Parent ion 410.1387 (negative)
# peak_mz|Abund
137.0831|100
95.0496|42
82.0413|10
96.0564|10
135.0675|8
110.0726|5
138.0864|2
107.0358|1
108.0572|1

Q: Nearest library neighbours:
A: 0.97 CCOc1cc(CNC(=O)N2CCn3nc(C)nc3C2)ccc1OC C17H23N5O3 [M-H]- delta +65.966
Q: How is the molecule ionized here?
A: [M-H]-
Q: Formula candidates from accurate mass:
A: C21H22ClN5O2 (-0.6 ppm), C17H28F2NO4PS (+3.7 ppm), C21H27ClFNO2S (+6.0 ppm); 152 CHNOPSFCl formulas within 10 ppm
Q: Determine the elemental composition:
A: C21H22ClN5O2
Q: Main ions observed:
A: 137.0831 C6H9N4-; 135.0675 C6H7N4-; 110.0726 C5H8N3-; 95.0496 C6H7O-; 82.0413 C3H4N3-
Q: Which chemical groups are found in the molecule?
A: methoxy; urea; benzene ring; aryl chloride
Q: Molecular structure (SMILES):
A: c1ccc(OC)c(C(NC(=O)N2CCn3nc(C)nc3C2)c2ccccc2Cl)c1
Q: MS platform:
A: Bruker timsTOF Pro 2
Q: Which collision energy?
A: 40 eV
Q: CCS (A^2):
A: 200.4
